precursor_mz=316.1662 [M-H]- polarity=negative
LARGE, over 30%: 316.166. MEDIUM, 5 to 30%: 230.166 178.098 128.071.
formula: C17H23N3O3
fragments: 230.166 C14H20N3-; 178.098 C9H12N3O-
groups: carboxylic acid; amide; pyridine; piperazine
smiles: CC(=O)N1CCN(c2cccc(C(=O)O)n2)CC12CCCCC2
instrument: Orbitrap ID-X
collision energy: NCE 20
